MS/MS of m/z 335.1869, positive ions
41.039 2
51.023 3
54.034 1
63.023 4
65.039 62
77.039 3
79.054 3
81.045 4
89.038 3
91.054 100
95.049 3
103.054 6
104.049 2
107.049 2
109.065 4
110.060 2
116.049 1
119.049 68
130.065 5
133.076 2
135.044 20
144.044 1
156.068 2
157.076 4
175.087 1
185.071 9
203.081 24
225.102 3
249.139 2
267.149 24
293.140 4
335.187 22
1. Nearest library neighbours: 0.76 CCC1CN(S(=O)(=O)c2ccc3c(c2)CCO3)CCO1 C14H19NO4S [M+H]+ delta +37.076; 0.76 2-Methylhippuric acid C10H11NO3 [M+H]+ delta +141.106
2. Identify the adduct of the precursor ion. [M+H]+
3. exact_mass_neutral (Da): 334.1794
4. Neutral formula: C20H22N4O
5. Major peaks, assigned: 267.149 C17H19N2O+; 119.049 C8H7O+; 91.054 C7H7+
6. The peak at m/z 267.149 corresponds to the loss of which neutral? C3H4N2
7. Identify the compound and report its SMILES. CC(C)N(Cc1ccccn1)C(=O)c1cccc(Cn2ccnc2)c1
8. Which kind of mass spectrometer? Orbitrap ID-X, MSn scans merged into one pseudo-MS2
9. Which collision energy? stepped or merged NCE 20/30/40/60
